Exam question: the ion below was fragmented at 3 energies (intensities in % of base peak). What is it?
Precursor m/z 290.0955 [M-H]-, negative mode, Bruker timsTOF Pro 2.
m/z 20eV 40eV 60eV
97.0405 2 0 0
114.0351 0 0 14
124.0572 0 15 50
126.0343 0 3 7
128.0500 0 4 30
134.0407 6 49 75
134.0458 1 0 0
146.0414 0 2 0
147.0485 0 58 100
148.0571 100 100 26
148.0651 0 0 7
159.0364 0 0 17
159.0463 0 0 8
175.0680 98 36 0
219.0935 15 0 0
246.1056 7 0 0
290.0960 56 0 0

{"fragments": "175.0680 C10H8FN2-, 159.0364 C9H4FN2-", "formula": "C14H14FN3O3", "smiles": "Fc1ccc(-n2ccc(C(=O)N(C)CC(=O)O)n2)c(C)c1", "name": "2-{1-[1-(4-fluoro-2-methylphenyl)-1H-pyrazol-3-yl]-N-methylformamido}acetic acid"}
